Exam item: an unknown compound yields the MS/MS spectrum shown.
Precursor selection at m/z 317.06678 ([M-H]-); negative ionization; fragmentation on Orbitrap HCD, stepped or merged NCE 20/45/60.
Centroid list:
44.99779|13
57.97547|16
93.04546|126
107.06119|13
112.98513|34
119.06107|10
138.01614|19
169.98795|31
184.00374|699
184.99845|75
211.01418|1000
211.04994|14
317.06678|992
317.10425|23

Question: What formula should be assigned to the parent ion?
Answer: C15H11F2N4S-
Question: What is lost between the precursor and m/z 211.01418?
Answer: C6H6N2
Question: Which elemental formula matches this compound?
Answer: C15H12F2N4S
Question: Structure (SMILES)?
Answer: Fc1cc(F)c2nc(NC3CN(c4ccccn4)C3)sc2c1
Question: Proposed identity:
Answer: 4,6-difluoro-N-[1-(pyridin-2-yl)azetidin-3-yl]-1,3-benzothiazol-2-amine
